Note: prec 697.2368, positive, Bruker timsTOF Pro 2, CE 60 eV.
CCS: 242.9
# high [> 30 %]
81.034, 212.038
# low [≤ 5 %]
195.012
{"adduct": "[2M+H]+", "formula": "C17H20N2O4S", "fragments": "212.038 C9H10NO3S+; 195.012 C9H7O3S+; 81.034 C5H5O+", "smiles": "Cc1cc(C)c(S(N)(=O)=O)cc1C(=O)N(Cc1ccco1)C1CC1", "name": "N-cyclopropyl-N-[(furan-2-yl)methyl]-2,4-dimethyl-5-sulfamoylbenzamide"}
